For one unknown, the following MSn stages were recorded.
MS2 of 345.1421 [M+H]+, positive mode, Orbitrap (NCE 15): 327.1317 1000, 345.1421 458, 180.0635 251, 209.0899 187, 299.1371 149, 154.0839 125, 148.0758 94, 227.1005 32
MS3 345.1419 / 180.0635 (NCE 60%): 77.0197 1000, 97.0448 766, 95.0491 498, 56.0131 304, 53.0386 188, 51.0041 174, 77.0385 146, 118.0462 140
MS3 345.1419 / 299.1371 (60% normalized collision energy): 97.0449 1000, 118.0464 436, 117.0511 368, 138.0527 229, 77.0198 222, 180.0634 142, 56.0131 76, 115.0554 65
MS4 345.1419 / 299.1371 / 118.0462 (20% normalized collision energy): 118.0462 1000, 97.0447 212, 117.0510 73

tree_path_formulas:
C16H20F3N2O3+, minus C9H11NO2 gives C7H9F3NO+
C16H20F3N2O3+, minus CH2O2 gives C15H18F3N2O+, minus C10H12FNO gives C5H6F2N+
Which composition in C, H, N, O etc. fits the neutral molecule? C16H19F3N2O3
Output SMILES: O=C(O)C(CNC(=O)N1CCC(C(F)(F)F)CC1)c1ccccc1
